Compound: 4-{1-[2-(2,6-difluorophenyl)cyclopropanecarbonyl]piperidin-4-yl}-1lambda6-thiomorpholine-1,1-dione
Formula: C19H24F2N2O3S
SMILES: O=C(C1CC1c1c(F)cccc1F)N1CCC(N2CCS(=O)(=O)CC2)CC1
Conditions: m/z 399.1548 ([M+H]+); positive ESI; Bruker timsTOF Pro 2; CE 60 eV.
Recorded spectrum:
84.081/68
127.036/1000
133.045/699
151.036/133
153.051/696
181.047/219
Ion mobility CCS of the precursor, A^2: 187.2
